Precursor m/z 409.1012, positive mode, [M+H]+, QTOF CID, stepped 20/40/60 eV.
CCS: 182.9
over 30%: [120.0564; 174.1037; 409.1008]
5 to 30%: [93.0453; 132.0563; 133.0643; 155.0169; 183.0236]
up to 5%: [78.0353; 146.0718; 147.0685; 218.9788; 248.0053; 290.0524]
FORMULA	C17H20N4O4S2
SMILES	CCCC(NS(=O)(=O)c1ccc(S(C)(=O)=O)cc1)c1nnc2ccccn12
